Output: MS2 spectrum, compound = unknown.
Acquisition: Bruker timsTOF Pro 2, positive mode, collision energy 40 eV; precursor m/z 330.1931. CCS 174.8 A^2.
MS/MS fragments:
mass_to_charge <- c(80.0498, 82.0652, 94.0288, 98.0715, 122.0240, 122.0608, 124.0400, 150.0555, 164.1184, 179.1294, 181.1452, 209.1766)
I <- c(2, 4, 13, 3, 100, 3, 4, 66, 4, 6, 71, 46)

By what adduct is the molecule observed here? [M+H]+
Which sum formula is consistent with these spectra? C17H23N5O2
Canonical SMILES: CCOc1ncccc1C(=O)N1CCC(c2nncn2CC)CC1
What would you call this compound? 2-ethoxy-3-[4-(4-ethyl-4H-1,2,4-triazol-3-yl)piperidine-1-carbonyl]pyridine
